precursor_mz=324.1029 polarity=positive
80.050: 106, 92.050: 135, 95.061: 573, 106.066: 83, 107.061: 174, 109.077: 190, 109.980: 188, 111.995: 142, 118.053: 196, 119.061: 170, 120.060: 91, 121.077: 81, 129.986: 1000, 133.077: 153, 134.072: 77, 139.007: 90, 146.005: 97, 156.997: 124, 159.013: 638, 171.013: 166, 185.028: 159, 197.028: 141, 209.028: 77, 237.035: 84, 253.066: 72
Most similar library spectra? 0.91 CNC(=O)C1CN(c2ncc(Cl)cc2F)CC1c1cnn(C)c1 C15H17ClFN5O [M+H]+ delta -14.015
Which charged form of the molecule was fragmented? [M+H]+
Deduce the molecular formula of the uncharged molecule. C14H15ClFN5O
Precursor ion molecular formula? C14H16ClFN5O+
What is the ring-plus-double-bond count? 9
Tentative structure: c1nc(N2CC(C(N)=O)C(c3cnn(C)c3)C2)c(F)cc1Cl
Instrument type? Bruker timsTOF Pro 2
Which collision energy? 60 eV
CCS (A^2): 171.2
